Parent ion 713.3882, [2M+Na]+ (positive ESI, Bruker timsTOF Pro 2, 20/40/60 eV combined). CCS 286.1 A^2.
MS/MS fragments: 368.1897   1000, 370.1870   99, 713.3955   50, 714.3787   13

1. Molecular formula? C18H27N5S
